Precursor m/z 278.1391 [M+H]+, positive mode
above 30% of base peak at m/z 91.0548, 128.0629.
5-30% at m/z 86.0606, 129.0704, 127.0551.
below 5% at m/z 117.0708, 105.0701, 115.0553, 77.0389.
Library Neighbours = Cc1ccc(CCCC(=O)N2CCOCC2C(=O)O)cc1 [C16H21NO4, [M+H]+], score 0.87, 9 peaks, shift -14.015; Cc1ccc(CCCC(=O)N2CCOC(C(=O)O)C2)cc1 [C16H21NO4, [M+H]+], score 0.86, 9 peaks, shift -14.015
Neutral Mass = 277.1314
Candidate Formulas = C15H19NO4 (+1.5 ppm), C6H18F3N7S (+7.8 ppm), C15H20ClN3 (-9.9 ppm); 15 CHNOPSFCl formulas within 10 ppm
Formula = C15H19NO4
Diagnostic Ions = 91.0548 = benzyl/tropylium
Smiles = O=C(O)C1COCCN1C(=O)CCCc1ccccc1
Instrument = Bruker timsTOF Pro 2
Collision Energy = 60 eV
Ccs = 160.3
